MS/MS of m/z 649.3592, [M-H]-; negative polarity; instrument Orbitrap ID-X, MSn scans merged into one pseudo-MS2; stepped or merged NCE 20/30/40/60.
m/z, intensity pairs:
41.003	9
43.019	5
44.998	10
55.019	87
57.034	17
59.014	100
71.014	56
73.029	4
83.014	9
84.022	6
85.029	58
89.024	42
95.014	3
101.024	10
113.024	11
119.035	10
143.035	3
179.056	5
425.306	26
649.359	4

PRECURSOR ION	C35H53O11-
FRAGMENTS	85.029 C4H5O2-; 59.014 C2H3O2-; 55.019 C3H3O-
FORMULA	C35H54O11
SMILES	CC1(C)CCC2(C(=O)O)CCC3=C(CCC4C3(C)CCC3C4(C)CC(O)C(OC4OC(CO)C(O)C(O)C4O)C3(C)C(=O)O)C2C1
NAME	Fallaxsaponin A
